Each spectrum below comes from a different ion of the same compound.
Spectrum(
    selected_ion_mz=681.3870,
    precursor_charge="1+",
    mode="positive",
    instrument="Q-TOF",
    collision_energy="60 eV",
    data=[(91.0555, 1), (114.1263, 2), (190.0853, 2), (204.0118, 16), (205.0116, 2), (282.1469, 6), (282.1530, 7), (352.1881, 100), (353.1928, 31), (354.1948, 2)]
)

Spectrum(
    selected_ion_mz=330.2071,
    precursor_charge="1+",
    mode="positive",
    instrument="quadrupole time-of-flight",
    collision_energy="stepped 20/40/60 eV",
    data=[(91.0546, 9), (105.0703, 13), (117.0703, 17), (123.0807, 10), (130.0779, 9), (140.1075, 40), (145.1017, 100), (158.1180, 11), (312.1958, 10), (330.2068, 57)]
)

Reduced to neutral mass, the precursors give 329.1989 from 681.3870 as [2M+Na]+, 329.1998 from 330.2071 as [M+H]+.
- Elemental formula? C20H27NO3
- Fragmentation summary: from the [M+H]+ precursor, 158.1180 C8H16NO2+; 145.1017 C11H13+; 140.1075 C8H14NO+; 117.0703 C9H9+; 105.0703 C8H9+
- Candidate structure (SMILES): O=C(Cc1ccc2c(c1)CCCC2)NC1CC(O)C12CCOCC2
